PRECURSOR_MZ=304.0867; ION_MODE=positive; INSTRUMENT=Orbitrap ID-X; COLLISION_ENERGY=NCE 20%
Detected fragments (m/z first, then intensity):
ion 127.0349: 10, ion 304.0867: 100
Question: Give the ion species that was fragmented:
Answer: [M+H]+
Question: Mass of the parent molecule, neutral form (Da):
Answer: 303.0795
Question: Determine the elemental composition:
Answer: C13H10F5N3
Question: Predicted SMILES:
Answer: Cc1nc(NCc2c(F)cccc2F)cc(C(F)(F)F)n1
